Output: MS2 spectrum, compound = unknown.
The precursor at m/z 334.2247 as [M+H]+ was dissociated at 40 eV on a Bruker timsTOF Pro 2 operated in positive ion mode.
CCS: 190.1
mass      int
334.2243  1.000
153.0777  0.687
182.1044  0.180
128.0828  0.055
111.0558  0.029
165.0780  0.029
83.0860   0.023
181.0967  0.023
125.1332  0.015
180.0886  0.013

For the [M+H]+ case the neutral comes to 334.2247 - 1.0073 = 333.2174 Da.
At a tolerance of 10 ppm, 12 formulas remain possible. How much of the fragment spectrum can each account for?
C14H28FN5O3 -0.6 ppm, 98%
C15H32N3O3P -2.1 ppm, 98%
C17H27N5O2 +2.8 ppm, 100%
Fragment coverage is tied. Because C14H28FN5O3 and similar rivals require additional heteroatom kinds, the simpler C17H27N5O2 is chosen (+2.8 ppm; RDBE 7).
Annotated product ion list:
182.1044 C7H12N5O+, loss of C10H16O
153.0777 C6H9N4O+, loss of C11H19NO
Suggested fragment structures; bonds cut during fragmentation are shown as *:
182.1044 *NCc1nnc2n1CCN(C)C2=O
153.0777 *c1nnc2n1CCN(C)C2=O
The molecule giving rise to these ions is CC(C)C1CCC(C(=O)NCc2nnc3n2CCN(C)C3=O)CC1 (C17H27N5O2).
